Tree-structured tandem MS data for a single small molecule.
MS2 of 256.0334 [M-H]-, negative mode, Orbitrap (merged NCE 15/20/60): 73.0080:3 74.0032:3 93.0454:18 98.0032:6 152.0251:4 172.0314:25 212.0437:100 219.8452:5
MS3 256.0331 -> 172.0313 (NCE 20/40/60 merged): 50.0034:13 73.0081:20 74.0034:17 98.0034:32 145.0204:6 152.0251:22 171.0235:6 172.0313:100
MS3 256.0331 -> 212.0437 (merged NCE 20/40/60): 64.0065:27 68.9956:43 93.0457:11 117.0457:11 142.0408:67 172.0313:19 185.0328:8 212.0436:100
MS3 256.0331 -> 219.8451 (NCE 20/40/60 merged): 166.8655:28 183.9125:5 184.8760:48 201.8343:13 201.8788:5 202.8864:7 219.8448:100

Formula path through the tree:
C10H5F3N3O2- -(CH2F2O2)-> C9H3FN3-
C10H5F3N3O2- -(CO2)-> C9H5F3N3-
{"formula": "C10H6F3N3O2", "smiles": "c1(C(F)(F)F)c(C(=O)O)cnn1-c1ccccn1", "name": "1-(pyridin-2-yl)-5-(trifluoromethyl)-1H-pyrazole-4-carboxylic acid"}
